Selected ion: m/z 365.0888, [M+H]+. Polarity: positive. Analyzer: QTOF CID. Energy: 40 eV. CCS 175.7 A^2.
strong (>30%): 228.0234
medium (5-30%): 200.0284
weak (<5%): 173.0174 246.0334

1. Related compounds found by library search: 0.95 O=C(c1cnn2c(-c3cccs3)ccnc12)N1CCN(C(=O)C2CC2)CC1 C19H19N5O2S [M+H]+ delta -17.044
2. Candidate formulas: C15H21FO5S2 (+0.2 ppm), C13H15F3N4O3S (-0.5 ppm), C13H21ClF3O4P (-0.8 ppm), C16H14F2N4O2S (+2.7 ppm), C22H12N4S (+8.9 ppm); 142 CHNOPSFCl formulas within 10 ppm
3. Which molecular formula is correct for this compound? C16H14F2N4O2S
4. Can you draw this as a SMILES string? O=C(c1cnn2c(-c3cccs3)ccnc12)N1CCOC(C(F)F)C1
5. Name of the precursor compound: 2-(difluoromethyl)-4-[7-(thiophen-2-yl)pyrazolo[1,5-a]pyrimidine-3-carbonyl]morpholine
